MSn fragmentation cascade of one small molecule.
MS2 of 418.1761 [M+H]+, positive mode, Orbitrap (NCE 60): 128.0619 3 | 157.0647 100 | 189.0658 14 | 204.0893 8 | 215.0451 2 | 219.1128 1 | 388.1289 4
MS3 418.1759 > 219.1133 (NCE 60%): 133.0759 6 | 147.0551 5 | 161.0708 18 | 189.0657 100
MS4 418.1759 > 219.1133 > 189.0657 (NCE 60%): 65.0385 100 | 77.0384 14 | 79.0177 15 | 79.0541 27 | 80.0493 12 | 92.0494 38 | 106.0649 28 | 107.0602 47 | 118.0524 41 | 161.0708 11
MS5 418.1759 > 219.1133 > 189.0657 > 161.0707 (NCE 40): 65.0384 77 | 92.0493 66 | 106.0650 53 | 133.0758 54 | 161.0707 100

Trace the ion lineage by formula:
C24H24N3O4+ -(C12H9NO2)-> C12H15N2O2+ -(C2H6)-> C10H9N2O2+ -(CO)-> C9H9N2O+
1. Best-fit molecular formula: C24H23N3O4
2. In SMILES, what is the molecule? n1(C)nc(-c2cc(OC)ccc2OC)cc1C(=O)NCc1ccc(-c2ccoc2)cc1
